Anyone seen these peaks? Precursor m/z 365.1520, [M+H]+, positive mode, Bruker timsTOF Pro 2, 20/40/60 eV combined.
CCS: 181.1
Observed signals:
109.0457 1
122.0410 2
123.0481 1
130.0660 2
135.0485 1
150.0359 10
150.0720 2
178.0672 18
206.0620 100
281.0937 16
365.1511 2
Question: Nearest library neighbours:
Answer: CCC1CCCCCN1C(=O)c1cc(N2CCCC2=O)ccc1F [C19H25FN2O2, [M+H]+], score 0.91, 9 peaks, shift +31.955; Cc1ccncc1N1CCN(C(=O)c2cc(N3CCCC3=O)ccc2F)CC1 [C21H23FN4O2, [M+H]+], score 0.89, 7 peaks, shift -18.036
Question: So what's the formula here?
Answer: C18H21FN2O5
Question: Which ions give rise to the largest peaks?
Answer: 281.0937 C13H14FN2O4+, 206.0620 C11H9FNO2+, 178.0672 C10H9FNO+
Question: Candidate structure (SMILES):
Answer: O=C(O)CN(C(=O)c1cc(N2CCCC2=O)ccc1F)C1CCOCC1
